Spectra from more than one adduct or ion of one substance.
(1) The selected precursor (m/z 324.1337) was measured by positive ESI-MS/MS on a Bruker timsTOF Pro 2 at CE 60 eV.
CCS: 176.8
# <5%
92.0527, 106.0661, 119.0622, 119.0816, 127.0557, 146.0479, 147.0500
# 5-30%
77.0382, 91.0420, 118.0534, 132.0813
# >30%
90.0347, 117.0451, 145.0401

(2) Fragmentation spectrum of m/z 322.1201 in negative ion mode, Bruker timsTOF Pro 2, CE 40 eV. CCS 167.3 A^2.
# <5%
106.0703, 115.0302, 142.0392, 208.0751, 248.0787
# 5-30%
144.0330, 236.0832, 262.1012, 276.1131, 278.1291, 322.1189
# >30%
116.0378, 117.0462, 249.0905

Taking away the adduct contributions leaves 323.1264 from 324.1337 as [M+H]+; 323.1274 from 322.1201 as [M-H]-.
formula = C18H17N3O3
fragments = from the [M-H]- precursor, 278.1291 C17H16N3O-; 276.1131 C17H14N3O-; 144.0330 C8H4N2O-; 117.0462 C7H5N2-; 116.0378 C7H4N2-
smiles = CC(Cc1ccc(NC(=O)c2ccc3[nH]ncc3c2)cc1)C(=O)O
